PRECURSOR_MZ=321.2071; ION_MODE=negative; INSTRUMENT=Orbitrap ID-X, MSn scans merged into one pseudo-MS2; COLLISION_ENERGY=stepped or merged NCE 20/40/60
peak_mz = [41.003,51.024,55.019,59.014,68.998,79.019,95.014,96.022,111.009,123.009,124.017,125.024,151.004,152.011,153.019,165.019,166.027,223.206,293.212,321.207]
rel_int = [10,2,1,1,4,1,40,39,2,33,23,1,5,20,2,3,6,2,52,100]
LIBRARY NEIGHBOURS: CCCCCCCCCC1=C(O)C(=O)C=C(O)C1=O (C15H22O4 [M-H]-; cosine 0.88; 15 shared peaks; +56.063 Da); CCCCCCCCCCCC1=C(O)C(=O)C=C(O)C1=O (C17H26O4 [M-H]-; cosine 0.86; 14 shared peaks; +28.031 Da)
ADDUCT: [M-H]-
FORMULA: C19H30O4
CLASS: Organic oxygen compounds > Organooxygen compounds
SMILES: CCCCCCCCCCCCCC1=C(O)C(=O)C=C(O)C1=O
NAME: Rapanone
MAIN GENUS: Ardisia
